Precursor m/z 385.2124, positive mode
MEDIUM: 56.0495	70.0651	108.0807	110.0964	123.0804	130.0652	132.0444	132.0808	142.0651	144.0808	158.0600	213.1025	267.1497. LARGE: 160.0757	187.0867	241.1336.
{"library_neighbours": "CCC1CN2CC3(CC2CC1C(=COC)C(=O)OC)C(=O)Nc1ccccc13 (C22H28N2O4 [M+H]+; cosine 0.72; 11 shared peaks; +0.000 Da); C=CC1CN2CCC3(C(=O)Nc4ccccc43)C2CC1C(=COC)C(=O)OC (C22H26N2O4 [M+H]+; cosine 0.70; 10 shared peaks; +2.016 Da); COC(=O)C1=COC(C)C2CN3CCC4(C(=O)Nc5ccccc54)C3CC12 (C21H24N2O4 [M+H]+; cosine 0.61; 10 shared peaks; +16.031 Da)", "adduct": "[M+H]+", "formula": "C22H28N2O4", "fragments": "241.1336 C15H17N2O+, 187.0867 C11H11N2O+, 160.0757 C10H10NO+, 132.0808 C9H10N+, 110.0964 C7H12N+", "class": "Indolizidines", "smiles": "CCC1CN2CCC3(C(=O)Nc4ccccc43)C2CC1C(=COC)C(=O)OC", "reported_from": "Uncaria rhynchophylla, Uncaria tomentosa, Uncaria attenuata, among others", "instrument": "Orbitrap ID-X", "collision_energy": "60% (normalized)"}
